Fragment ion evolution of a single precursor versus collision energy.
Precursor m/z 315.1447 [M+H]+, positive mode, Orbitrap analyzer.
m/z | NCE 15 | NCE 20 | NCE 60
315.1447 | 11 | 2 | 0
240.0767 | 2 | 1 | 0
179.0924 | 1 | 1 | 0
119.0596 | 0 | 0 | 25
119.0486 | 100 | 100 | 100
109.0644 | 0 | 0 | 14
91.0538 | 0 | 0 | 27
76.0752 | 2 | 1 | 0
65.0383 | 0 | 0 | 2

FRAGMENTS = 119.0486 C8H7O+, 91.0538 C7H7+
FORMULA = C16H18N4O3
NAME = N-(2-METHOXYETHYL)-3-(4-METHYLBENZAMIDO)PYRAZINE-2-CARBOXAMIDE
SMILES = c1cc(C)ccc1C(=O)Nc1nccnc1C(=O)NCCOC
